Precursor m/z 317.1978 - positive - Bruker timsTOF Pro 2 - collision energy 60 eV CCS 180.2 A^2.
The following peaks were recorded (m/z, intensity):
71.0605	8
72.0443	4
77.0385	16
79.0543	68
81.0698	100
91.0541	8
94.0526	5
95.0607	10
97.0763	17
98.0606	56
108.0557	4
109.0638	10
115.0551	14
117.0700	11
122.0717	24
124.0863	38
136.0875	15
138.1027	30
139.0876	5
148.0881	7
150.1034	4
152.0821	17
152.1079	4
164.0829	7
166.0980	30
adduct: [M+H]+
formula: C17H24N4O2
smiles: CN(C)c1nccc(C2CN(C(=O)C3CC=CCC3)CCO2)n1
